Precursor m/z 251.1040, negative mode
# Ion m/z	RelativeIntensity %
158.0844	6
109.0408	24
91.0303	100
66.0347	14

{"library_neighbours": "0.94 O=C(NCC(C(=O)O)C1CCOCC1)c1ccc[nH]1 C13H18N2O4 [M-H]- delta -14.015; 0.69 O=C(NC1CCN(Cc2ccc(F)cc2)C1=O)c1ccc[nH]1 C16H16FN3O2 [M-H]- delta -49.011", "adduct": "[M-H]-", "formula": "C12H16N2O4", "smiles": "O=C(NCC1(C(=O)O)CCOCC1)c1ccc[nH]1", "instrument": "Bruker timsTOF Pro 2", "collision_energy": "60 eV", "ccs": "155.0"}
